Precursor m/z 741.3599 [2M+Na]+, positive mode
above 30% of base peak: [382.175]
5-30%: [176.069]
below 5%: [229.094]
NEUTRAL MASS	359.1845
FORMULA	C19H25N3O4
RDBE	9
SMILES	COc1cc(-c2noc(CC3CCCCNC3=O)n2)ccc1OC(C)C
NAME	3-({3-[3-methoxy-4-(propan-2-yloxy)phenyl]-1,2,4-oxadiazol-5-yl}methyl)azepan-2-one
INSTRUMENT	Bruker timsTOF Pro 2
COLLISION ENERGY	40 eV
CCS	269.3
